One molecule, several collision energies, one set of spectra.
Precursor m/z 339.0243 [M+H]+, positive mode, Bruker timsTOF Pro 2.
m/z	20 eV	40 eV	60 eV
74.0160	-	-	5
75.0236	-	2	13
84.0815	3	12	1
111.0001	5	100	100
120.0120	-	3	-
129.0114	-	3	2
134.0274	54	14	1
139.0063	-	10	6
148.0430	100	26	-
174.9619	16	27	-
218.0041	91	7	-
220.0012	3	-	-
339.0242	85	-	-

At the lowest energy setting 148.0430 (C5H10NO2S+) is the base peak; at the highest, 111.0001 (C6H4Cl+) is.
Q: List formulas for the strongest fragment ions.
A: 218.0041 C8H9ClNO2S+, 174.9619 C6H4ClO2S+, 148.0430 C5H10NO2S+, 134.0274 C4H8NO2S+, 111.0001 C6H4Cl+, 84.0815 C5H10N+, 75.0236 C6H3+
Q: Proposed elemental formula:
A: C11H15ClN2O4S2
Q: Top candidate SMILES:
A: O=S(=O)(NCCN1CCCS1(=O)=O)c1cccc(Cl)c1
